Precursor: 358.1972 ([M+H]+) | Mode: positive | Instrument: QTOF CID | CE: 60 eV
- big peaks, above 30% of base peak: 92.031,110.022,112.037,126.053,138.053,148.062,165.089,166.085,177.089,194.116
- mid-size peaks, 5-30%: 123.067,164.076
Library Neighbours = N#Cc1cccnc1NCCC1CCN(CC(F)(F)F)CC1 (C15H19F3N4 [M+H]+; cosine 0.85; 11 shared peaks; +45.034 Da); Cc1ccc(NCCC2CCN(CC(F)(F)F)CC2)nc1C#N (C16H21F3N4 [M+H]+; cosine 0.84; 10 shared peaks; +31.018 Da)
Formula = C15H22F3N7
Fragments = 194.116 C9H15F3N+; 177.089 C9H12F3+; 165.089 C8H12F3+; 148.062 C6H6N5+; 138.053 C5H7F3N+; 126.053 C4H7F3N+; 112.037 C3H5F3N+; 110.022 C3H3F3N+
Smiles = Cn1ncc2c(N)nc(NCCC3CCN(CC(F)(F)F)CC3)nc21
Name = 1-methyl-N6-{2-[1-(2,2,2-trifluoroethyl)piperidin-4-yl]ethyl}-1H-pyrazolo[3,4-d]pyrimidine-4,6-diamine
